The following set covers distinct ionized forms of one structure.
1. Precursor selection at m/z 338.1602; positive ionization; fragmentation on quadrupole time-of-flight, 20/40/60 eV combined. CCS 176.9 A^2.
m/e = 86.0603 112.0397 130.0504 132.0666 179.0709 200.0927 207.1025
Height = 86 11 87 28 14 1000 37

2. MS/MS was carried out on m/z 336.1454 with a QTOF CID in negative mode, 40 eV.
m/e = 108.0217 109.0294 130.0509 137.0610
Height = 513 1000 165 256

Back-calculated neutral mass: 337.1529 from 338.1602 as [M+H]+, 337.1527 from 336.1454 as [M-H]-.
What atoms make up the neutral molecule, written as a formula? C17H23NO6
Can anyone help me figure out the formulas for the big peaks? from the [M+H]+ precursor, 207.1025 C12H15O3+; 200.0927 C9H14NO4+; 130.0504 C5H8NO3+; 86.0603 C4H8NO+
Enter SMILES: CCOc1ccccc1OCCCC(=O)N1CCOCC1C(=O)O
Known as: 4-[4-(2-ethoxyphenoxy)butanoyl]morpholine-3-carboxylic acid
